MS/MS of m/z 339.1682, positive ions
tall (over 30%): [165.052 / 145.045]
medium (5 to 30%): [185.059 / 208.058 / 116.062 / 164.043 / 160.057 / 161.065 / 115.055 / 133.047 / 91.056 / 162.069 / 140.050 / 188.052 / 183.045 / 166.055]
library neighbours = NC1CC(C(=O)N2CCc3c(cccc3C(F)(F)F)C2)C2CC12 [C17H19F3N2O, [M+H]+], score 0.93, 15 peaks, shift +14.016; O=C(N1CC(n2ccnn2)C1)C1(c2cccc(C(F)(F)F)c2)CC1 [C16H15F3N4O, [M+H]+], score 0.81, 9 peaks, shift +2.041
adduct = [M+H]+
formula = C18H21F3N2O
fragments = 208.058 C11H8F2NO+; 185.059 C10H8F3+; 145.045 C10H6F+
smiles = NC1CC2CC(C(=O)N3CCc4c(cccc4C(F)(F)F)C3)CC12
instrument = Bruker timsTOF Pro 2
collision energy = 60 eV
ccs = 177.2
